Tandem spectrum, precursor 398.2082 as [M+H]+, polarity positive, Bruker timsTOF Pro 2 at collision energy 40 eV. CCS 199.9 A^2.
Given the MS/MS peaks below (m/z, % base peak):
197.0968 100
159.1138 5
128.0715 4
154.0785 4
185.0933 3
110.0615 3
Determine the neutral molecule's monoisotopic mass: 397.2002. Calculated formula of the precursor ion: C22H28N3O4+. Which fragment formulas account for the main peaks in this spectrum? 197.0968 C14H13O+, 159.1138 C7H15N2O2+, 128.0715 C6H10NO2+. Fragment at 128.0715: C6H10NO2+. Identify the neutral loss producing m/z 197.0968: C8H15N3O3. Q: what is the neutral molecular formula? C22H27N3O4. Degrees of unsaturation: 11. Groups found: amide, alcohol, methoxy, urea, benzene ring, pyrrolidine. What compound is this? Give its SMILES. CNC(=O)CC1CN(C(=O)NCc2ccc(-c3cccc(OC)c3)cc2)CC1O.
